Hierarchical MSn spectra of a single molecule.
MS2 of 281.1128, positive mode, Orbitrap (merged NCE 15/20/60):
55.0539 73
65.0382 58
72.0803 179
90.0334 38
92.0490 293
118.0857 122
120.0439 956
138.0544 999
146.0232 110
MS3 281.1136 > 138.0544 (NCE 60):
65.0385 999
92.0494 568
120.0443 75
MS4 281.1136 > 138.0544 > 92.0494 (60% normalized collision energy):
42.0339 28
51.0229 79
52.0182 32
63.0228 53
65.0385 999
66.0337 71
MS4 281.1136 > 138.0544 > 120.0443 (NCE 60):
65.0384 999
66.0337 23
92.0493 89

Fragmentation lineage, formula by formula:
C13H17N2O5+ -(C6H9NO3)-> C7H8NO2+ -(CH2O2)-> C6H6N+
C13H17N2O5+ -(C6H9NO3)-> C7H8NO2+ -(H2O)-> C7H6NO+
ADDUCT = [M+H]+
FORMULA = C13H16N2O5
SMILES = CC(C)C(NC(=O)Nc1ccccc1C(=O)O)C(=O)O
